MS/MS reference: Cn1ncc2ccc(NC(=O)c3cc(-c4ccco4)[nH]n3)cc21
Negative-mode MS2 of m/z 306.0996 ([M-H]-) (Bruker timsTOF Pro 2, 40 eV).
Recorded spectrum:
64.019 ... 31,
65.014 ... 45,
92.014 ... 999,
105.046 ... 102,
131.048 ... 48,
133.041 ... 448,
155.049 ... 43,
170.073 ... 142
